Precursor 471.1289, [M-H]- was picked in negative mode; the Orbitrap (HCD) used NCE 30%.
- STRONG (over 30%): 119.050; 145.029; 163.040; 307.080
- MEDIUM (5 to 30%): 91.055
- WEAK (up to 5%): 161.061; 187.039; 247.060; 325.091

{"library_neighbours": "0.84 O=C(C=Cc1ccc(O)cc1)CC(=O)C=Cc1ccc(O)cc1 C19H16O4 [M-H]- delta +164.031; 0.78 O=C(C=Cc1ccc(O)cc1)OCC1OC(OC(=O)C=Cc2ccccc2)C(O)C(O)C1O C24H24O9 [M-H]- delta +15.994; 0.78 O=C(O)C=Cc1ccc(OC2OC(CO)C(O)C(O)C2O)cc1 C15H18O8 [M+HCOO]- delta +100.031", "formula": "C24H24O10", "fragments": "307.080 C15H15O7-; 145.029 C9H5O2-; 119.050 C8H7O-", "diagnostic_ions": "163.040 = coumarate", "rdbe": "13", "smiles": "c1(O)ccc(C=CC(=O)OCC2OC(OC(=Cc3ccccc3)C(=O)O)C(O)C(O)C2O)cc1"}
